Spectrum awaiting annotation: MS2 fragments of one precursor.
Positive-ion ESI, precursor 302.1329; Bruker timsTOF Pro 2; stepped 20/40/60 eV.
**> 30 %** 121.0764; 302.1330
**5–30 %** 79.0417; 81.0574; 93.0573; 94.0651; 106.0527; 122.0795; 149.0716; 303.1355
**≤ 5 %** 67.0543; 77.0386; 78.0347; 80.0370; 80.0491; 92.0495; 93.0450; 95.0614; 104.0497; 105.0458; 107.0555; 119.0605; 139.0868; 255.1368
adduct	[M+H]+
neutral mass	301.1249
fragments	149.0716 C8H9N2O+; 121.0764 C7H9N2+; 106.0527 C6H6N2+; 80.0491 C5H6N+; 79.0417 C5H5N+
formula	C16H19N3OS
groups	amide, thioether, benzene ring, pyridine
smiles	CSc1cccc(N(C)C(=O)c2cc(N(C)C)ccn2)c1
